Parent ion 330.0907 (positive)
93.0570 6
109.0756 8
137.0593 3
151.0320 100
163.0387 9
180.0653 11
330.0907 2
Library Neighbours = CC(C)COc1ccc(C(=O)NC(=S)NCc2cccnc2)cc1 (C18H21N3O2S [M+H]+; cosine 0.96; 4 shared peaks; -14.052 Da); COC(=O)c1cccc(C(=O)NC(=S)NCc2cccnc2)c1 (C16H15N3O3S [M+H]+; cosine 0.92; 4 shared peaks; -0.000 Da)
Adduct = [M+H]+
Neutral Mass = 329.0834
Candidate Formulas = C16H15N3O3S (0.0 ppm), C14H17FNO5P (+1.8 ppm), C16H13ClFN5 (-2.8 ppm); 37 CHNOPSFCl formulas within 5 ppm
Formula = C16H15N3O3S
Fragments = 180.0653 C9H10NO3+; 163.0387 C9H7O3+; 151.0320 C7H7N2S+
Smiles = O=C(NC(=S)NCc1cccnc1)c1ccc2c(c1)OCCO2
Instrument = Orbitrap ID-X
Collision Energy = 30% (normalized)
